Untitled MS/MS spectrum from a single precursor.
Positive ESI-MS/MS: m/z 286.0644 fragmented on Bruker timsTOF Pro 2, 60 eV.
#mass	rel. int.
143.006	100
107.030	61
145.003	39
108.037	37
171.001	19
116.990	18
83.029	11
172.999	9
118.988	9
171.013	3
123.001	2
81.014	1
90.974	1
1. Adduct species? [M+H-NH3]+
2. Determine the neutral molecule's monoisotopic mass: 302.0833
3. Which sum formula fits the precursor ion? C13H14ClFNO3+
4. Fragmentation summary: 171.001 C8H5ClFO+; 143.006 C7H5ClF+; 108.037 C7H5F+; 107.030 C7H4F+
5. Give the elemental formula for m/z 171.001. C8H5ClFO+
6. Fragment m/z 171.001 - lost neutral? C5H9NO2
7. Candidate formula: C13H16ClFN2O3
8. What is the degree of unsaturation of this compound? 6
9. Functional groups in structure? amide; methoxy; benzene ring; aryl fluoride; aryl chloride
10. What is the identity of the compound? 2-[1-(2-chloro-4-fluoro-5-methylphenyl)-N-(2-methoxyethyl)formamido]acetamide
11. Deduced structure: COCCN(CC(N)=O)C(=O)c1cc(C)c(F)cc1Cl
